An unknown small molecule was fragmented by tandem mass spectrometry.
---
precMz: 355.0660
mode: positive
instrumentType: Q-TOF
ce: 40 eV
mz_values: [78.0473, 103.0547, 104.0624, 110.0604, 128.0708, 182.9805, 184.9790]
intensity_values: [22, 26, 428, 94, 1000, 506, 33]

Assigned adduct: [M+H]+. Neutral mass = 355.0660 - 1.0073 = 354.0587 Da.
The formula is C15H19BrN2O3 (+2.3 ppm, RDBE 7).
Annotated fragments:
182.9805 C8H8Br+, loss of C7H12N2O3
128.0708 C6H10NO2+, loss of C9H10BrNO
110.0604 C6H8NO+, loss of C9H12BrNO2
104.0624 C8H8+, loss of C7H12BrN2O3
Substructures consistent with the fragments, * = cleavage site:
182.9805 *C(C)c1ccc(Br)cc1
128.0708 *CN1CCC(C(=O)O)C1
104.0624 *c1ccc(C(*)C)cc1
Formula C15H19BrN2O3 - structure CC(NC(=O)CN1CCC(C(=O)O)C1)c1ccc(Br)cc1.
